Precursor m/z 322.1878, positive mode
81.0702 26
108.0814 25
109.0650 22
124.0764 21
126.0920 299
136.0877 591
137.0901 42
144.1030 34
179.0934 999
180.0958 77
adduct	[M+H]+
candidate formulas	C15H23N5O3 (+1.4 ppm), C10H24ClN9O (+4.0 ppm), C14H27NO7 (+5.5 ppm); 17 CHNOPSFCl formulas within 10 ppm
formula	C15H23N5O3
precursor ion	C15H24N5O3+
name	2-[1-({[2-(dimethylamino)pyrimidin-4-yl]methyl}carbamoyl)piperidin-3-yl]acetic acid
smiles	CN(C)c1nccc(CNC(=O)N2CCCC(CC(=O)O)C2)n1
instrument	Bruker timsTOF Pro 2
collision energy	40 eV
ccs	174.4
